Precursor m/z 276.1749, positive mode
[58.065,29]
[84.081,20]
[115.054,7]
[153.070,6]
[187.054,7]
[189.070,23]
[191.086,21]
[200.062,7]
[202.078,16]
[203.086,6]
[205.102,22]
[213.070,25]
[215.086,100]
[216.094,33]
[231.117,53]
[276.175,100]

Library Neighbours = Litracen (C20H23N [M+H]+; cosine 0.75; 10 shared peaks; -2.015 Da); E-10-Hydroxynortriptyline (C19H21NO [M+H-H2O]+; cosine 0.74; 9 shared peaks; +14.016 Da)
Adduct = [M+H]+
Formula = C20H21N
Neutral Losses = C2H7N (dimethylamine or ethylamine) to 231.117
Class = Benzenoids > Dibenzocycloheptenes
Smiles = CN(C)CCC=C1c2ccccc2C=Cc2ccccc21
Name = cyclobenzaprine
Instrument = Orbitrap ID-X, MSn scans merged into one pseudo-MS2
Collision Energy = stepped or merged NCE 20/30/40/60
